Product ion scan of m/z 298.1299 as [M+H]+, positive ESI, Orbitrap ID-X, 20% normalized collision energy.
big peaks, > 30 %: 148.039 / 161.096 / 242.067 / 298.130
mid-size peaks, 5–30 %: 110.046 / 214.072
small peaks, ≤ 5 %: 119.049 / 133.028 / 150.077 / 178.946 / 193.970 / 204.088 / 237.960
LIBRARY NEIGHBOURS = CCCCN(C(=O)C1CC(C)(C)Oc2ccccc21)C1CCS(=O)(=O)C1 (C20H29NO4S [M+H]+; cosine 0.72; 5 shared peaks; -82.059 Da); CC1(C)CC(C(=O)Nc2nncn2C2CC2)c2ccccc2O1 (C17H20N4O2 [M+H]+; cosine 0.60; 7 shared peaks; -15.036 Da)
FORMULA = C15H15N5O2
FRAGMENTS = 242.067 C11H8N5O2+; 161.096 C11H13O+; 110.046 C3H4N5+
SMILES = C1(c2nc(-c3ncn[nH]3)no2)CC(C)(C)Oc2ccccc21
